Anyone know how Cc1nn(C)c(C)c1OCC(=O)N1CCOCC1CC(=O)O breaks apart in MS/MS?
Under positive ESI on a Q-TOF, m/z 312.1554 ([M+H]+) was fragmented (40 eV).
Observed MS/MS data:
high:
86.060, 98.060, 109.076, 116.071, 125.071, 127.087, 130.050, 139.087
mid:
97.076, 144.066, 158.082, 185.093
